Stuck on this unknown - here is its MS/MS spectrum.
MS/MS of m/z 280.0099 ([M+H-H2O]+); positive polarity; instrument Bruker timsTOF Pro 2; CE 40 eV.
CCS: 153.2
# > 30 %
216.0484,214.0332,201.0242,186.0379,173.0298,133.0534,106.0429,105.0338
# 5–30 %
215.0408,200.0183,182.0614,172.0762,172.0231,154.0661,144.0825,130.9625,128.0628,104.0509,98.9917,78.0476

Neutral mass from [M+H-H2O]+: 280.0099 + 17.0033 = 297.0132 Da.
For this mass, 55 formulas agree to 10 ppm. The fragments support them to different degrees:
C6H10F3NO7S +0.6 ppm, 90%
C12H11NO4S2 +0.8 ppm, 100%
C9H12FNO5S2 -3.0 ppm, 100%
C9H9F2NO6S +4.5 ppm, 90%
C6H14Cl2FN3O3S +5.0 ppm, 91%
Candidate C12H11NO4S2 preferred (+0.8 ppm, RDBE 8); candidates such as C9H12FNO5S2 achieve the same coverage only with more heteroatom kinds.
Annotated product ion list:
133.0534 C8H7NO+, loss of C4H3O2S2
106.0429 C7H6O+, loss of C5H4NO2S2
105.0338 C7H5O+, loss of C5H5NO2S2; benzoyl
104.0509 C7H6N+, loss of C5H4O3S2
78.0476 C6H6+, loss of C6H4NO3S2
Candidate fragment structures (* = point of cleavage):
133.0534 *Nc1cccc(C)c1C(*)=O
104.0509 *Nc1cccc(C)c1*
Match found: C12H11NO4S2 / Cc1cccc(NS(=O)(=O)c2ccsc2)c1C(=O)O
